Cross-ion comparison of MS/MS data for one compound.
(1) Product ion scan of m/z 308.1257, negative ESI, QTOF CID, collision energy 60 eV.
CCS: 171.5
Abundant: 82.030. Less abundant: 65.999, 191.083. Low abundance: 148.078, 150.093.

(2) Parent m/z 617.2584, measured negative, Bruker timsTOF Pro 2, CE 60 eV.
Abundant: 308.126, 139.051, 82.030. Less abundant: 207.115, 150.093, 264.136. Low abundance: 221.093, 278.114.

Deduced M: 309.1330 from 308.1257 as [M-H]-; 309.1328 from 617.2584 as [2M-H]-.
Formula	C14H19N3O5
Fragments	from the [2M-H]- precursor, 308.126 C14H18N3O5-; 264.136 C13H18N3O3-; 221.093 C11H13N2O3-; 139.051 C6H7N2O2-; 82.030 C4H4NO-
Smiles	CCC1(C(=O)O)CCN(C(=O)c2cn(C)c(=O)n(C)c2=O)C1
